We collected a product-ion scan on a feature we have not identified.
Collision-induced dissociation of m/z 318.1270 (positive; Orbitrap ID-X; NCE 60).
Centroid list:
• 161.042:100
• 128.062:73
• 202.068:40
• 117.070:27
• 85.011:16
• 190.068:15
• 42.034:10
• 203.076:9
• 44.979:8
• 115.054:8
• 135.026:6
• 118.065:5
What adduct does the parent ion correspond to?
[M+H]+
Main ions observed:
203.076 C12H13NS+, 202.068 C12H12NS+, 190.068 C11H12NS+, 42.034 C2H4N+
Q: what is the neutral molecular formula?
C16H19N3O2S
Candidate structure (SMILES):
O=C(CNC(C)=O)NCc1sc(-c2ccccc2C)nc1C
